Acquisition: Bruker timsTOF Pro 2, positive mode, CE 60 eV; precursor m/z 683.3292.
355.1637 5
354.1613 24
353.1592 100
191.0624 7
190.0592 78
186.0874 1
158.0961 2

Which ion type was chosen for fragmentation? [2M+Na]+
Neutral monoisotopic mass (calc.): 330.1692
Which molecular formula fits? C17H22N4O3
Which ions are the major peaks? 353.1592 C17H22N4NaO3+; 190.0592 C7H9N3NaO2+
So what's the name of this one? N-[1-(2-methoxyethyl)-1H-pyrazol-3-yl]-N'-methyl-N'-[(3-methylphenyl)methyl]ethanediamide
Structure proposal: C(=O)(Nc1ccn(CCOC)n1)C(=O)N(C)Cc1cccc(C)c1
